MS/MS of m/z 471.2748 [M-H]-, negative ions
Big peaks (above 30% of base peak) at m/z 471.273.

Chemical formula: C28H40O6
MS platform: Orbitrap ID-X
Energy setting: NCE 20%
